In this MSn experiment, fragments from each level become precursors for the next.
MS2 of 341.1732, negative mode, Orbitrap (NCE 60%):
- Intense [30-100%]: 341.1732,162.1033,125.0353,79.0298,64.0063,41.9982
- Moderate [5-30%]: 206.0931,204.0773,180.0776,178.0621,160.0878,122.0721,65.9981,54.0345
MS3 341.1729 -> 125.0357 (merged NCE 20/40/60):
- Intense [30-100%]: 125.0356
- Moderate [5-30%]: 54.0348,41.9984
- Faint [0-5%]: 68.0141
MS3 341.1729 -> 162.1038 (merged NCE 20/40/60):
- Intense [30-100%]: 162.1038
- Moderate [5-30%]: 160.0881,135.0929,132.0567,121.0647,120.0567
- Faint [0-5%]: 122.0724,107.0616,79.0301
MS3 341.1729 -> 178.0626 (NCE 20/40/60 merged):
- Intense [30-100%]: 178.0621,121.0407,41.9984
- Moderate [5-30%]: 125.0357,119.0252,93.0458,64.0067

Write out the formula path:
C17H21N6O2- -(C12H16N4)-> C5H5N2O2-
C17H21N6O2- -(C8H9N3O2)-> C9H12N3-
C17H21N6O2- -(C9H13N3)-> C8H8N3O2-
Adduct	[M-H]-
Formula	C17H22N6O2
Smiles	Cc1ncnc(N2CC3CN(c4cc(=O)n(C)c(=O)[nH]4)CC3C2)c1C
